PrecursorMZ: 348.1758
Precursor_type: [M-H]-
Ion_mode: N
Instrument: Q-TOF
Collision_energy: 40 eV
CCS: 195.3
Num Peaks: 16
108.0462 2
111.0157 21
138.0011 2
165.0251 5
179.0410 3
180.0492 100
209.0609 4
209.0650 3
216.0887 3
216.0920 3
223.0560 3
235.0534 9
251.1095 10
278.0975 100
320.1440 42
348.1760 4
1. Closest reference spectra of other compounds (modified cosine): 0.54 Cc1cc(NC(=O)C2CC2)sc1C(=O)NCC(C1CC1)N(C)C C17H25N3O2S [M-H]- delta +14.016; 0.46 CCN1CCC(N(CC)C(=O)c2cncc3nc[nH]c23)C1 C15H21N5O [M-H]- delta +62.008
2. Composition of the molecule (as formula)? C18H27N3O2S
3. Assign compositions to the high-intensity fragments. 320.1440 C16H22N3O2S-; 278.0975 C13H16N3O2S-; 235.0534 C11H11N2O2S-; 180.0492 C9H10NOS-; 111.0157 C5H5NS-
4. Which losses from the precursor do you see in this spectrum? C2H4 (ethylene) to 320.1440
5. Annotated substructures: amide; tertiary amine; thiophene
6. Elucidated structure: Cc1cc(NC(=O)C2CC2)sc1C(=O)NCCN(C(C)C)C1CC1
7. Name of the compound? 5-cyclopropaneamido-N-{2-[cyclopropyl(propan-2-yl)amino]ethyl}-3-methylthiophene-2-carboxamide
